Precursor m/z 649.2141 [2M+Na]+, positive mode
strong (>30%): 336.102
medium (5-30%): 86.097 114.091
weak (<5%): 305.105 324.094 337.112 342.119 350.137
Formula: C15H17F2NO4
Smiles: O=C(NCC(C(=O)O)C1CCOCC1)c1cc(F)cc(F)c1
Instrument: Bruker timsTOF Pro 2
Collision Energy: 20/40/60 eV combined
Ccs: 244.3
